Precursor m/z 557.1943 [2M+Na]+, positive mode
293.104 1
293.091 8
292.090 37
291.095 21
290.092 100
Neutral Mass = 267.1026
Formula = C14H18ClNO2
Instrument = Bruker timsTOF Pro 2
Collision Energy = 40 eV
Ccs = 219.8
